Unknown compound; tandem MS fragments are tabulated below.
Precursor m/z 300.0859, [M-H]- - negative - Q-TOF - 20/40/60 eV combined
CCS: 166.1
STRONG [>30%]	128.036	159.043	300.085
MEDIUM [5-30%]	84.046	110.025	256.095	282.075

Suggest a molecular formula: C14H14F3NO3. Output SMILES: O=C(O)C1CC1C(=O)NCCc1ccc(C(F)(F)F)cc1.
